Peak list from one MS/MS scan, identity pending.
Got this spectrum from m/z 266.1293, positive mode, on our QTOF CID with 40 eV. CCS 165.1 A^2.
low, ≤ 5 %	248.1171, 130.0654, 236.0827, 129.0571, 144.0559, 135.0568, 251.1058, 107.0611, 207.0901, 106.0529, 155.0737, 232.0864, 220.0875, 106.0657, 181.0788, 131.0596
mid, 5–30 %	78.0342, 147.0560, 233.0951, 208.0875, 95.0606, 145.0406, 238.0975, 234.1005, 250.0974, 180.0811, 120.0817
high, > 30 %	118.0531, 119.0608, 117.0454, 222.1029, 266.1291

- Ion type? [M+H]+
- Best-fit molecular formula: C16H15N3O
- Which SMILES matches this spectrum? CCc1ccccc1NC(=O)c1ccc2nccn2c1
